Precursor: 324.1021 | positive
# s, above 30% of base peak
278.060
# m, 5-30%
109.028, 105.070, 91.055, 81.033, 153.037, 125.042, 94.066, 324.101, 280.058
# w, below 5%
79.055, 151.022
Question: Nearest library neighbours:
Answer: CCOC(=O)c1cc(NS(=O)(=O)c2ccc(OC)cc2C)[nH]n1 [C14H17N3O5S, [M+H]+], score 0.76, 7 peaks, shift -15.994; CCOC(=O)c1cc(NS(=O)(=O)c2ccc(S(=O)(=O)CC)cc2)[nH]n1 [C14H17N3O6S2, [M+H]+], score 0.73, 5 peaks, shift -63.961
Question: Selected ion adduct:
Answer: [M+H]+
Question: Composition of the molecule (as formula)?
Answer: C14H17N3O4S
Question: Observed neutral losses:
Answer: C2H6O (ethanol) to 278.060
Question: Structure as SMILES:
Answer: CCOC(=O)c1cc(NS(=O)(=O)c2cc(C)ccc2C)[nH]n1
Question: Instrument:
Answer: Bruker timsTOF Pro 2
Question: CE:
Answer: stepped 20/40/60 eV
Question: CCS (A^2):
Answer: 178.3
